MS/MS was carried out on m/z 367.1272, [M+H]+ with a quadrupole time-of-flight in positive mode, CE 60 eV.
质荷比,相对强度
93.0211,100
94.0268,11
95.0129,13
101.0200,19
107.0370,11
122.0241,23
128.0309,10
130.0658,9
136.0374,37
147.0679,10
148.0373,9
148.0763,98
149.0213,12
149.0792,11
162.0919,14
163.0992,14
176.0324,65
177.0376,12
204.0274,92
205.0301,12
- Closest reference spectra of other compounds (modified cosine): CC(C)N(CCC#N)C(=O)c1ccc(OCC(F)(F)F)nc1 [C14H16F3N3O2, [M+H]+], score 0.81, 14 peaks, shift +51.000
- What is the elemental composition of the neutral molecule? C18H17F3N2O3
- Which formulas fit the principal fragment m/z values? 204.0274 C8H5F3NO2+, 176.0324 C7H5F3NO+, 163.0992 C10H13NO+, 162.0919 C10H12NO+, 128.0309 C6H4F2N+, 122.0241 C6H4NO2+, 107.0370 C6H5NO+, 93.0211 C5H3NO+
- Putative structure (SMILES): c1cc(OC)cc2c1N(C(=O)c1ccc(OCC(F)(F)F)nc1)CCC2
- Annotated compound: 6-methoxy-1-[6-(2,2,2-trifluoroethoxy)pyridine-3-carbonyl]-1,2,3,4-tetrahydroquinoline
